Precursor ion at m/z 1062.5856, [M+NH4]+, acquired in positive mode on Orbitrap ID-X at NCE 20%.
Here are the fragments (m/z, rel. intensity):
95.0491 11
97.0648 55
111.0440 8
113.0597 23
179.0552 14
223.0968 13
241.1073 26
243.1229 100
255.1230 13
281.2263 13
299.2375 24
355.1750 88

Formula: C52H84O21
Smiles: CC=C(C)C(=O)OC1C(C)OC(OC2C(C)OC(OC3CCC4(C)C(=CCC5C4CCC4(C)C(C(C)OC6OC(COC7OC(CO)C(O)C(O)C7O)C(O)C(O)C6O)CCC54O)C3)CC2OC)C(O)C1OC
Name: Hoodigoside O
